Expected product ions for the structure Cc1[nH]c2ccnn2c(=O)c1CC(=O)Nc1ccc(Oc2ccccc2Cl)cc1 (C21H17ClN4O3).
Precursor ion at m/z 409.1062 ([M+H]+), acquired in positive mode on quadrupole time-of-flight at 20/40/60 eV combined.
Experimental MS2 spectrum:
```
Masse 77.039, Int. 4
Masse 79.055, Int. 3
Masse 106.066, Int. 4
Masse 134.061, Int. 12
Masse 162.067, Int. 100
Masse 190.062, Int. 47
```
